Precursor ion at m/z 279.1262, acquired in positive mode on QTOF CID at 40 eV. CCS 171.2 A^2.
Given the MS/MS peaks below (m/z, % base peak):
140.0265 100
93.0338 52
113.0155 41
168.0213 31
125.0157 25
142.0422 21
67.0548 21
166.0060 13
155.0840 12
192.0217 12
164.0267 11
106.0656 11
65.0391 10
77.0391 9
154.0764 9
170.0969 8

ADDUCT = [M+H]+
NEUTRAL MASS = 278.1186
PRECURSOR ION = C15H20ClN2O+
FRAGMENTS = 140.0265 C7H7ClN+; 113.0155 C6H6Cl+; 93.0338 C6H5O+
DIAGNOSTIC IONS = 125.0157 = chlorobenzyl
FORMULA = C15H19ClN2O
RDBE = 7
GROUPS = amide, tertiary amine, benzene ring, aryl chloride
SMILES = Clc1ccc(NC(=O)C2CC=CC2)cc1CN(C)C
